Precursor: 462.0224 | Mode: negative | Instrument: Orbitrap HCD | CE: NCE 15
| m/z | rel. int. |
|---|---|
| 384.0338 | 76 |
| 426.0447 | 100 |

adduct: [M+Cl]-
formula: C20H18BrN3O3
fragments: 426.0447 C20H17BrN3O3-, 384.0338 C18H15BrN3O2-
smiles: Cc1cc(NC(=O)C(Cc2ccccc2)NC(=O)c2cccc(Br)c2)no1
